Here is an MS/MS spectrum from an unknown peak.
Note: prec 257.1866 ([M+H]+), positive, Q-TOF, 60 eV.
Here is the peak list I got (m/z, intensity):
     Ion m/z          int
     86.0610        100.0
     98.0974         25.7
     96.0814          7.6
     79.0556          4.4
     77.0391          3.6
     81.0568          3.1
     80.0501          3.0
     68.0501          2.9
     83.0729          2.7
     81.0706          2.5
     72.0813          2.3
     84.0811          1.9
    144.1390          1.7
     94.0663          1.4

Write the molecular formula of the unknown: C13H24N2O3. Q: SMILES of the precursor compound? CCOCC1CCCN(C(=O)C2CNCCO2)C1. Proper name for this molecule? 2-[3-(ethoxymethyl)piperidine-1-carbonyl]morpholine.
